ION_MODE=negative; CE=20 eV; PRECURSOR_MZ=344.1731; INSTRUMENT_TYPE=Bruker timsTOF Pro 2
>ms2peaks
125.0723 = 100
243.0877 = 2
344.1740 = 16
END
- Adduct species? [M-H]-
- m/z 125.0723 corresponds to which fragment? C6H9N2O-
- Composition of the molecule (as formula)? C17H23N5O3
- Degrees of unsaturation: 9
- Deduced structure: CC(C)(C)c1nc(CN2CCN(C(=O)c3cccnc3O)CC2)no1
